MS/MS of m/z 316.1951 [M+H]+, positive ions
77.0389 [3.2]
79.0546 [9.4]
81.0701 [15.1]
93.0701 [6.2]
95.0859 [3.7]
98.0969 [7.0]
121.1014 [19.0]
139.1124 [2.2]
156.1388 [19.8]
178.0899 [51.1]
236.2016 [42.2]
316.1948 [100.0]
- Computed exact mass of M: 315.1868
- Top-ranked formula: C16H29NO3S
- Anyone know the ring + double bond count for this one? 3
- Write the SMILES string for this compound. CS(=O)(=O)C1CCCC(NC(=O)CCC2CCCCC2)C1
- Record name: 3-cyclohexyl-N-(3-methanesulfonylcyclohexyl)propanamide
- Which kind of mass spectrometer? Bruker timsTOF Pro 2
- Energy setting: stepped 20/40/60 eV
